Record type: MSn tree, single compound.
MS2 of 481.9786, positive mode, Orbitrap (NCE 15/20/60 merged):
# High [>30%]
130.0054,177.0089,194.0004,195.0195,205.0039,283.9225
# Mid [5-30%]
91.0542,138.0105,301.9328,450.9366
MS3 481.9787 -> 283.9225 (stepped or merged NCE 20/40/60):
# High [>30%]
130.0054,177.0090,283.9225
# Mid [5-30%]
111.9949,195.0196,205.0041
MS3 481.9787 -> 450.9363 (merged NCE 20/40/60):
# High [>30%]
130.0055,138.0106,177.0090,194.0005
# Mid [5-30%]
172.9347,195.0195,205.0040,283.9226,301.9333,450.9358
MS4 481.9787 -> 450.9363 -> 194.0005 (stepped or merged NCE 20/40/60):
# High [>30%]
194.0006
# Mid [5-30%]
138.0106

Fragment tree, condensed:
C18H15BrCl2N5O2+ -(C9H11ClN2O)-> C9H4BrClN3O+
C18H15BrCl2N5O2+ -(CH5N)-> C17H10BrCl2N4O2+ -(C8H5BrClN3)-> C9H5ClNO2+
ADDUCT: [M+H]+
FORMULA: C18H14BrCl2N5O2
SMILES: O=C(Nc1c(C)cc(Cl)cc1C(=O)NC)c1cc(Br)nn1-c1ncccc1Cl
NAME: Chlorantraniliprole
